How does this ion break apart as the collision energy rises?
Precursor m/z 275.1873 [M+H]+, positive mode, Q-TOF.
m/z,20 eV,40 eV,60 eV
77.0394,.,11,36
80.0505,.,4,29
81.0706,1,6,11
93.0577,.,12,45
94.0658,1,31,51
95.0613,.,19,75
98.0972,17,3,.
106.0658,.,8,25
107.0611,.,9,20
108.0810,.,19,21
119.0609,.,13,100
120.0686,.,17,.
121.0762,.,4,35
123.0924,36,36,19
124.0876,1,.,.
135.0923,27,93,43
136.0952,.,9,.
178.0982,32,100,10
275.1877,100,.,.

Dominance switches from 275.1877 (C15H23N4O+) to 119.0609 (C7H7N2+) across the collision energy range.
Exercise: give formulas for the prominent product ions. 178.0982 C9H12N3O+, 135.0923 C8H11N2+, 123.0924 C7H11N2+, 121.0762 C7H9N2+, 120.0686 C7H8N2+, 119.0609 C7H7N2+, 108.0810 C7H10N+, 107.0611 C6H7N2+
Formula: C15H22N4O
Deduced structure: n1(C)ncc(C2CC2)c1CNC(=O)NC1C2CCCC21
